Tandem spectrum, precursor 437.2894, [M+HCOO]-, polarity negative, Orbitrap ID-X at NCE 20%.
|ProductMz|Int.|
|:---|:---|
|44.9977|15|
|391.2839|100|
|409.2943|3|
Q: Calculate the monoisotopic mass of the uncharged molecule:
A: 392.2927
Q: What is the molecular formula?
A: C24H40O4
Q: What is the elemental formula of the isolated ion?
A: C25H41O6-
Q: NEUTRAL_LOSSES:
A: CH2O2 (formic acid from the adduct) to 391.2839
Q: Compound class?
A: Bile acids, alcohols and derivatives
Q: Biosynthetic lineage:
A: Terpenoids > Steroids > Cholane steroids
Q: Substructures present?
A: carboxylic acid, alcohol, steroid-type tetracycle
Q: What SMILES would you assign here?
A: CC(CCC(=O)O)C1CCC2C3C(O)CC4CC(O)CCC4(C)C3CCC12C
